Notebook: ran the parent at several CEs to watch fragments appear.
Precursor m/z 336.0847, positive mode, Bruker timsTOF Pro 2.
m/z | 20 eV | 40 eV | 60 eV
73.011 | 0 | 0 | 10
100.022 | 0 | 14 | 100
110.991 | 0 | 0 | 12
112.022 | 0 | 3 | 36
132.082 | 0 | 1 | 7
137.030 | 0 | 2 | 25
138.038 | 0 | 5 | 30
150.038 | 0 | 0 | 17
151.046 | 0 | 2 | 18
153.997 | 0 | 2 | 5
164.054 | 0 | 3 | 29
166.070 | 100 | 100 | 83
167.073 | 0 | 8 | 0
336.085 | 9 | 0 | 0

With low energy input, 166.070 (C9H12NS+) is the prominent product ion; with high energy input, 100.022 (C4H6NS+) is.
- How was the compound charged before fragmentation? [M+H]+
- Main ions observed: 166.070 C9H12NS+; 164.054 C9H10NS+; 151.046 C8H9NS+; 150.038 C8H8NS+; 138.038 C7H8NS+; 137.030 C7H7NS+; 112.022 C5H6NS+; 110.991 C5H3OS+
- Give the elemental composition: C15H17N3O2S2
- Predicted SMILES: C1CCCC1(NC(=O)c1ccc(C(N)=O)s1)c1nc(C)cs1
- Common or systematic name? N2-[1-(4-methyl-1,3-thiazol-2-yl)cyclopentyl]thiophene-2,5-dicarboxamide
